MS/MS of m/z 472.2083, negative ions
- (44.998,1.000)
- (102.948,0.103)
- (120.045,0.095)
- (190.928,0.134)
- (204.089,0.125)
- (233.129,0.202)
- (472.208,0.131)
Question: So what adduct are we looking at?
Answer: [M+HCOO]-
Question: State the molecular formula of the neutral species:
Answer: C23H29N3O5
Question: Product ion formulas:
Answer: 233.129 C13H17N2O2-
Question: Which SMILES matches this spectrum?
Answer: CCOc1ccc(N2CC(CNC(=O)NCc3ccc(OC)c(OC)c3)CC2=O)cc1
Question: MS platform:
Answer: Orbitrap ID-X
Question: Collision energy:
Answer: stepped or merged NCE 15/20/60
